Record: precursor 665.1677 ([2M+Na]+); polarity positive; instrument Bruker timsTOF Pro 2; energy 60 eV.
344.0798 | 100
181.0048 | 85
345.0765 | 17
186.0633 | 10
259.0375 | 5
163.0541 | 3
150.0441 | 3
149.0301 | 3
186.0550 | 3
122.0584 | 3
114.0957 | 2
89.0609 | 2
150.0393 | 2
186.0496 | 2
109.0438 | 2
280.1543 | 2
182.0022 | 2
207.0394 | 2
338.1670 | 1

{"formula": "C13H15N5O3S", "precursor_ion": "C26H30N10NaO6S2+", "smiles": "Cc1occc1-c1nnc(SCC(=O)N2CCNC2=O)n1C", "name": "1-(2-{[4-methyl-5-(2-methylfuran-3-yl)-4H-1,2,4-triazol-3-yl]sulfanyl}acetyl)imidazolidin-2-one"}
